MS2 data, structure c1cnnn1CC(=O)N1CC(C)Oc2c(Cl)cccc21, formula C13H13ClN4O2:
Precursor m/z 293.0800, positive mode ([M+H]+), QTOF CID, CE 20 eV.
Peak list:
small peaks [below 5%]:
141.010 [C7H6ClO+] 168.021 [C8H7ClNO+] 184.053 [C9H11ClNO+] 194.036 [C11H4N3O+]
mid-size peaks [5-30%]:
146.060 [C9H8NO+] 160.076 [C10H10NO+] 161.083 225.051 226.044 265.074
big peaks [above 30% of base peak]:
189.079 196.053 [C10H11ClNO+] 222.032 [C11H9ClNO2+] 293.080 [C13H14ClN4O2+]
